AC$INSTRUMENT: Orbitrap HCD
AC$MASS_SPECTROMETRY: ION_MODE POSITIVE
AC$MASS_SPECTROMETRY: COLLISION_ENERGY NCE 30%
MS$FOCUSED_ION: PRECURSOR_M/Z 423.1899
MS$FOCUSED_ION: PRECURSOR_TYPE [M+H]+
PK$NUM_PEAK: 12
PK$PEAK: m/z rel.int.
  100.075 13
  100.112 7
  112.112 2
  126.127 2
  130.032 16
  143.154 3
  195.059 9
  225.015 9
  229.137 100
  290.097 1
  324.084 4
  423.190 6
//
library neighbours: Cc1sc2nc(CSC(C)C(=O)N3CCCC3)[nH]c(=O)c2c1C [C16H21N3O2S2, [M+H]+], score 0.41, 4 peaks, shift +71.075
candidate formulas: C14H29F3N4O5S (+3.7 ppm), C20H30N4O2S2 (+3.8 ppm), C17H26ClF3N6O (+4.1 ppm), C13H31FN4O8S (-4.8 ppm); 79 CHNOPSFCl formulas within 5 ppm
formula: C20H30N4O2S2
fragments: 229.137 C11H21N2OS+, 225.015 C9H9N2OS2+, 195.059 C9H11N2OS+, 130.032 C5H8NOS+, 100.075 C5H10NO+
smiles: Cc1sc2nc(CSC(C)C(=O)NCCN3CCCC(C)C3)[nH]c(=O)c2c1C
